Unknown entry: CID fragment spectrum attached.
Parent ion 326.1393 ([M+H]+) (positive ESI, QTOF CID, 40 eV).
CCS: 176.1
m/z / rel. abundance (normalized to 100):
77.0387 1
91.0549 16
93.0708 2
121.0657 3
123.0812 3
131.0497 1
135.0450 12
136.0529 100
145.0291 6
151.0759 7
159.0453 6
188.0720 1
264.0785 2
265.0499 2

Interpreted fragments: 151.0759 C9H11O2+, 145.0291 C9H5O2+, 136.0529 C8H8O2+, 135.0450 C8H7O2+, 91.0549 C7H7+. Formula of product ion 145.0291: C9H5O2+. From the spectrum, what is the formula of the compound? C19H19NO4. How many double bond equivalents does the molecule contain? 11. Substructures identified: amide, methoxy, benzene ring, furan. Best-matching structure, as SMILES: COc1cccc(CN(C)C(=O)c2cc3ccccc3o2)c1OC.
